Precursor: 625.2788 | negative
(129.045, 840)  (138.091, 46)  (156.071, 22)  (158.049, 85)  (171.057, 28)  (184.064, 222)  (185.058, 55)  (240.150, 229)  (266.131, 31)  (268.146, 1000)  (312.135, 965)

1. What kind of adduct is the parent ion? [2M-H]-
2. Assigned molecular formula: C17H19N3O3
3. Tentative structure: O=C(O)CCC1CCCN(C(=O)c2ccc3nccnc3c2)C1
4. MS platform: Bruker timsTOF Pro 2
5. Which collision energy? 60 eV
6. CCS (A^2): 239.5
